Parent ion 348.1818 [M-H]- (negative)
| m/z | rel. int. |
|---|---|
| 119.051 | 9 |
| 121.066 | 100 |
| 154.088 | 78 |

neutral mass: 349.1889
candidate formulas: C19H27NO5 (+0.4 ppm), C23H27NS (+7.6 ppm), C19H28ClN3O (-8.6 ppm), C12H27ClF3N5O (+9.9 ppm); 32 CHNOPSFCl formulas within 10 ppm
formula: C19H27NO5
precursor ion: C19H26NO5-
fragments: 154.088 C8H12NO2-, 121.066 C8H9O-, 119.051 C8H7O-
rdbe: 7
name: 3-[3-(2,3-dimethylphenoxy)-N-(oxan-4-yl)propanamido]propanoic acid
smiles: Cc1cccc(OCCC(=O)N(CCC(=O)O)C2CCOCC2)c1C
instrument: Bruker timsTOF Pro 2
collision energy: 60 eV
ccs: 212.4
